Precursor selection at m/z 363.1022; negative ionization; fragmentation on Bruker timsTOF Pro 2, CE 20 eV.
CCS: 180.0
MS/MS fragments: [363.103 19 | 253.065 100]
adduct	[M-H]-
neutral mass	364.1093
formula	C17H20N2O5S
fragments	253.065 C11H13N2O3S-
smiles	CC(=O)N1CCCc2cc(S(=O)(=O)NC3C=CC(C(=O)O)C3)ccc21
